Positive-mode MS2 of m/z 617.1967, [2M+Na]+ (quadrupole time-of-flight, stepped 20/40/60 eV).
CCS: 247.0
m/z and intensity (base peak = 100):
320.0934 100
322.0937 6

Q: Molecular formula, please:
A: C14H19NO4S
